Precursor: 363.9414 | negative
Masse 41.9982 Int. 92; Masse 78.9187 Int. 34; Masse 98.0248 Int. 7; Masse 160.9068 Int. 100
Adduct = [M+Cl]-
Neutral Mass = 328.9721
Formula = C12H12BrNO3S
Precursor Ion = C12H12BrClNO3S-
Fragments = 160.9068 C4H2BrS-, 78.9187 Br-, 41.9982 CNO-
Diagnostic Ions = 78.9187 = bromide; 41.9982 = cyanate
Smiles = c1(Br)csc(C(=O)NCC(C)(O)c2ccco2)c1
Instrument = Orbitrap ID-X
Collision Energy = 60% (normalized)
